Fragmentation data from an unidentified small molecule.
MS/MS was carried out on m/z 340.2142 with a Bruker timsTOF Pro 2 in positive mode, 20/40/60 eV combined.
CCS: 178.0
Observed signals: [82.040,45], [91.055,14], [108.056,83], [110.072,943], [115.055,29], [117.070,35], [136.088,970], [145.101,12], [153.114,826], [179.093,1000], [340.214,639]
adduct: [M+H]+
fragments: 179.093 C8H11N4O+; 153.114 C7H13N4+; 136.088 C7H10N3+; 110.072 C5H8N3+; 108.056 C5H6N3+
formula: C19H25N5O
name: 3-{[1-(2-methylphenyl)cyclopropyl]methyl}-1-(1-{5H,6H,7H-pyrrolo[2,1-c][1,2,4]triazol-3-yl}ethyl)urea
smiles: Cc1ccccc1C1(CNC(=O)NC(C)c2nnc3n2CCC3)CC1
